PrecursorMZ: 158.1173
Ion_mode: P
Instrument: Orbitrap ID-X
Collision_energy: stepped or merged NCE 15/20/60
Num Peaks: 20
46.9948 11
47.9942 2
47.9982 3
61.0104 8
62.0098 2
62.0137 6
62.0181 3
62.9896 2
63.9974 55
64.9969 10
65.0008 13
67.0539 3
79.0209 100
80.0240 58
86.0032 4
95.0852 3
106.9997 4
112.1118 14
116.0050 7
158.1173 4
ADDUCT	[M+H]+
FORMULA	C8H15NO2
NEUTRAL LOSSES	CH2O2 (formic acid (or H2O + CO)) to 112.1118
SMILES	CC1CCCC(N)(C(=O)O)C1
